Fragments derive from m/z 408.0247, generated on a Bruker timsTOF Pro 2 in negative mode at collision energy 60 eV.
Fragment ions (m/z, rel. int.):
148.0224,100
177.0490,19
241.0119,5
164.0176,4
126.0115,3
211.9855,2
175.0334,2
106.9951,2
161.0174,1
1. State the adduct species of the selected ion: [M-H]-
2. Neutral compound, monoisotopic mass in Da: 409.0322
3. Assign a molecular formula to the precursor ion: C17H15ClN3O3S2-
4. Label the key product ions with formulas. 148.0224 C8H6NS-
5. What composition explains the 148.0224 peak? C8H6NS-
6. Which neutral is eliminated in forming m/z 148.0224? C9H9ClN2O3S
7. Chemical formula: C17H16ClN3O3S2
8. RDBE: 11
9. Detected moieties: amide; sulfonamide; benzene ring; thiazole; aryl chloride
10. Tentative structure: Cc1nc2ccc(S(=O)(=O)N(C)CC(=O)Nc3cccc(Cl)c3)cc2s1
11. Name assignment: N-(3-chlorophenyl)-2-(N-methyl-2-methyl-1,3-benzothiazole-6-sulfonamido)acetamide
